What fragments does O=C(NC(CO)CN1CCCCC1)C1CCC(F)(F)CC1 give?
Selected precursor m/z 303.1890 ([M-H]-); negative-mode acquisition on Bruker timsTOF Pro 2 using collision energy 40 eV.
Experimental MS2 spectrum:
98.0249 25 C4H4NO2-
120.0452 13 C7H6NO-
142.0657 11
143.0481 9
146.0620 23
148.0768 34 C9H10NO-
168.0830 24 C9H11FNO-
174.0559 21
183.0712 13
183.1131 17 C9H15N2O2-
196.0779 77 C10H11FNO2-
216.0844 14 C10H12F2NO2-
243.1504 9
261.1609 100
263.1764 28 C15H23N2O2-
283.1820 16 C15H24FN2O2-
CCS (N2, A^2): 174.8
